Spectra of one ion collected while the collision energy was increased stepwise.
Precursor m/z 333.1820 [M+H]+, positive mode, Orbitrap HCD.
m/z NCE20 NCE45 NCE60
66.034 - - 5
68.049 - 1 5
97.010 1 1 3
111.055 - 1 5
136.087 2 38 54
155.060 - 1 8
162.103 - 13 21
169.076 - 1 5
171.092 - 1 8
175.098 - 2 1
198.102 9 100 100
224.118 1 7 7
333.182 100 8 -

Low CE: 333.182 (C19H21N6+) most intense. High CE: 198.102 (C12H12N3+) most intense.
Fragments	198.102 C12H12N3+, 162.103 C9H12N3+, 136.087 C7H10N3+
Formula	C19H20N6
Smiles	Cc1ccnc(N2CCN(c3ccc(-c4ccccc4)nn3)CC2)n1
